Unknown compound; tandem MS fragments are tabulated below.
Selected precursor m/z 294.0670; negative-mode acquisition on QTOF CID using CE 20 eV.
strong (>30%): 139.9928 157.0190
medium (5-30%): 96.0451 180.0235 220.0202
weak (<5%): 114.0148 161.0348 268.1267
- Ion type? [M-H]-
- Proposed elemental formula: C11H13N5O3S
- Deduced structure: CNC(=O)NC(=O)CSc1nncn1Cc1ccco1
- Give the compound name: 1-[2-({4-[(furan-2-yl)methyl]-4H-1,2,4-triazol-3-yl}sulfanyl)acetyl]-3-methylurea
